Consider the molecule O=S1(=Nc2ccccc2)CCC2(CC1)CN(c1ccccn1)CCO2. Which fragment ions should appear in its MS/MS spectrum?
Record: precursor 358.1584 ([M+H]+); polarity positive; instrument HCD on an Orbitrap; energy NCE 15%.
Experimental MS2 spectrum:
BEGIN PEAKS
[189.1022]=2
[251.1212]=2
[265.1005]=8
[266.1083]=11
[358.1580]=100
END PEAKS
